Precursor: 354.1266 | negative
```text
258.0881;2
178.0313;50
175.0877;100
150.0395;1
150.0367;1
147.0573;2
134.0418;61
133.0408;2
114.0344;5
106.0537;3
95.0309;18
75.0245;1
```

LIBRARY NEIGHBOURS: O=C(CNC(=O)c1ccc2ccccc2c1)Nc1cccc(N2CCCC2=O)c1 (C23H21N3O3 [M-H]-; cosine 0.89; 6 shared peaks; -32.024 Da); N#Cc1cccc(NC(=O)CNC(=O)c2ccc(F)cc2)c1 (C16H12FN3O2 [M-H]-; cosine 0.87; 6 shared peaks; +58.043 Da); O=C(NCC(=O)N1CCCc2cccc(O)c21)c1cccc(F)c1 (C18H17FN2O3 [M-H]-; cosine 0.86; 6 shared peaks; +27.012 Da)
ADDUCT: [M-H]-
FORMULA: C19H18FN3O3
FRAGMENTS: 178.0313 C9H5FNO2-, 175.0877 C10H11N2O-, 134.0418 C8H5FN-, 114.0344 C8H4N-, 95.0309 C6H4F-
SMILES: O=C(CNC(=O)c1cccc(F)c1)Nc1ccc(N2CCCC2=O)cc1
INSTRUMENT: Bruker timsTOF Pro 2
COLLISION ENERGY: 40 eV
CCS: 194.8
